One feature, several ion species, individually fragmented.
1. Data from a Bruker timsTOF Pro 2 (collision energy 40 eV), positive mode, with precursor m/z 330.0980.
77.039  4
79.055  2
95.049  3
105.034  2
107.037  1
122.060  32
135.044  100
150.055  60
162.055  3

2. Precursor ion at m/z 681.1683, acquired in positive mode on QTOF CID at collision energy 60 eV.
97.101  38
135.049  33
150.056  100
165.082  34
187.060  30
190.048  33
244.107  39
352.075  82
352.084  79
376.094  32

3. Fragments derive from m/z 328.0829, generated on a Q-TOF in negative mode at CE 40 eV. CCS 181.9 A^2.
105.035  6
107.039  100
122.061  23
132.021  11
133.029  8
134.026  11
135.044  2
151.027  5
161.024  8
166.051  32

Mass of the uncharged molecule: 329.0907 from 330.0980 as [M+H]+; 329.0895 from 681.1683 as [2M+Na]+; 329.0902 from 328.0829 as [M-H]-.
Question: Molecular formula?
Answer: C17H15NO6
Question: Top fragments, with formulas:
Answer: from the [M+H]+ precursor, 150.055 C8H8NO2+, 135.044 C8H7O2+, 122.060 C7H8NO+, 77.039 C6H5+
Question: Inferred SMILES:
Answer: N(C(=O)Cc1ccc2c(c1)OCO2)c1ccc(OC)cc1C(=O)O
